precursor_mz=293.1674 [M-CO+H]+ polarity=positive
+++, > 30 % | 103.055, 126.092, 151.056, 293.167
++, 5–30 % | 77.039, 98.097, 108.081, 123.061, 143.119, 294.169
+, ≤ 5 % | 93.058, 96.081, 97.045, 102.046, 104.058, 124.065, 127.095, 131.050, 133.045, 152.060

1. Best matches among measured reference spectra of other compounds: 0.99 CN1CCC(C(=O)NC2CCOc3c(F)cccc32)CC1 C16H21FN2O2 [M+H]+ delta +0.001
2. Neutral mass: 320.1536
3. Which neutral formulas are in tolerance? C8H23F2N6O3P (+4.1 ppm), C17H21FN2O3 (+4.4 ppm), C15H29O3PS (-7.7 ppm), C14H23ClF2N4 (-9.0 ppm), C17H24ClF3 (+9.9 ppm); 35 CHNOPSFCl formulas within 10 ppm
4. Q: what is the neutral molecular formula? C17H21FN2O3
5. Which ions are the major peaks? 143.119 C7H15N2O+, 126.092 C7H12NO+, 108.081 C7H10N+, 98.097 C6H12N+
6. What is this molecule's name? 7-fluoro-N-[1-(2-methoxyethyl)piperidin-4-yl]-1-benzofuran-4-carboxamide
7. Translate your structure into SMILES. COCCN1CCC(NC(=O)c2ccc(F)c3occc23)CC1
8. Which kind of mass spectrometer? Bruker timsTOF Pro 2
9. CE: 20/40/60 eV combined
